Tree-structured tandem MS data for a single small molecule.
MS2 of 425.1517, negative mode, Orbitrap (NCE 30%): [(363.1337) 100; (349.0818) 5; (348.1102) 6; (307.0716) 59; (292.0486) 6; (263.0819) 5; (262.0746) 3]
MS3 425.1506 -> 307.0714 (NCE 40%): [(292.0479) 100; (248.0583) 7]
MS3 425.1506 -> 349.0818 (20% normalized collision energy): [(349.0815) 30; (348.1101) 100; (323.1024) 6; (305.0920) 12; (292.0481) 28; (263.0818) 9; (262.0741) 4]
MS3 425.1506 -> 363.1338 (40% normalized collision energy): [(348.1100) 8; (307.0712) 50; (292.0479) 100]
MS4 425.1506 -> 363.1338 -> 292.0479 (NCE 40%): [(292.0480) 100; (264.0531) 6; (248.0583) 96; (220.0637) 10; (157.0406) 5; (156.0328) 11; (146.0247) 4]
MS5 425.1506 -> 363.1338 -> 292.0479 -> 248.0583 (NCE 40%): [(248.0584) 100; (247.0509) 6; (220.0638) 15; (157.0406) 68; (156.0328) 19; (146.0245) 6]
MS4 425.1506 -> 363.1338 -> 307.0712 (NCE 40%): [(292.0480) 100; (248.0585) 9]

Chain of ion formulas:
C23H22FN2O5- -(C6H11FO)-> C17H11N2O4-
C23H22FN2O5- -(C4H9F)-> C19H13N2O5-
C23H22FN2O5- -(C2H3FO)-> C21H19N2O4- -(C4H8)-> C17H11N2O4-
{"adduct": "[M-H]-", "formula": "C23H23FN2O5", "name": "CBP/p300-IN-1", "smiles": "COc1ccc2c(c1)c(C(=O)Nc1cc(C(=O)OC(C)(C)C)ccc1F)cn2C(C)=O"}
